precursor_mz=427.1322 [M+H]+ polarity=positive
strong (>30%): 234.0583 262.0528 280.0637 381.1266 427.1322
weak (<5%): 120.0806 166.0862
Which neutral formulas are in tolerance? C22H22N2O5S (0.0 ppm), C15H19F5N6OS (-2.8 ppm), C14H26F3O9P (-4.1 ppm), C15H24F5O6P (+4.4 ppm); 123 CHNOPSFCl formulas within 5 ppm
What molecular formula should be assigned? C22H22N2O5S
Which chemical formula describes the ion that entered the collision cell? C22H23N2O5S+
Characteristic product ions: 120.0806 = phenylalanine immonium
Annotated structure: COc1cccc(-c2nc(CC(=O)NC(Cc3ccccc3)C(=O)O)cs2)c1OC
Instrument: Orbitrap ID-X
Energy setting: 20% (normalized)
